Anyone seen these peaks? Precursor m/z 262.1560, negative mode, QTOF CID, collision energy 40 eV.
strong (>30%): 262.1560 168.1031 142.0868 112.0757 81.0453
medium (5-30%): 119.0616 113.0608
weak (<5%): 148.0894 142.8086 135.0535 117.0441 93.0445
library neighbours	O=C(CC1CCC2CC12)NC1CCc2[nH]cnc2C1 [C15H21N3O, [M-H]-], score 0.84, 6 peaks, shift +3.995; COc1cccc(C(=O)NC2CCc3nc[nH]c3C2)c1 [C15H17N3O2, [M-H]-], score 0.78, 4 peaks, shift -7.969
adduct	[M-H]-
formula	C14H21N3O2
rdbe	6
smiles	CC1(C(=O)NC2CCc3[nH]cnc3C2)CCCOC1
name	3-methyl-N-(4,5,6,7-tetrahydro-1H-1,3-benzodiazol-5-yl)oxane-3-carboxamide
